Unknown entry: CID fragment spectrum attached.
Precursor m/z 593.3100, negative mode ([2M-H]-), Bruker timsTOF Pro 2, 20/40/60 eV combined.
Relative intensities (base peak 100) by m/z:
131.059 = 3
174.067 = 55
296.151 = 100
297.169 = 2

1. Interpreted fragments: 296.151 C16H18N5O-; 174.067 C9H8N3O-
2. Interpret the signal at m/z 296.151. C16H18N5O-
3. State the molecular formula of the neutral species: C16H19N5O
4. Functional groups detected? amide; aniline nitrogen; nitrile; benzene ring; imidazole
5. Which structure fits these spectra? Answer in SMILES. CC(C)C(NC(=O)CNc1ccc(C#N)cc1)c1ncc[nH]1
